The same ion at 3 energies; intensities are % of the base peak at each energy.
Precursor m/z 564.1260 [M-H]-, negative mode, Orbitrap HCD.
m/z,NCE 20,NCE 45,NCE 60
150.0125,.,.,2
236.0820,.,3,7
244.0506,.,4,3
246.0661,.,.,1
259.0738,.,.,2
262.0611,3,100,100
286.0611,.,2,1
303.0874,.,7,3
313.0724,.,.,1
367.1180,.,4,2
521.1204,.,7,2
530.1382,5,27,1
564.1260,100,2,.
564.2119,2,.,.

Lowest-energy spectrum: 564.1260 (C29H22N7O2S2-) on top. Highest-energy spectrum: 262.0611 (C15H8N3O2-) on top.
Assign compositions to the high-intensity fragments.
262.0611 C15H8N3O2-
What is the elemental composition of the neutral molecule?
C29H23N7O2S2
Suggested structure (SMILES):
O=C(c1ccccc1)c1ccc2nc(NC(=O)c3csc(C4CCN(c5ncnc6ccsc56)CC4)n3)[nH]c2c1
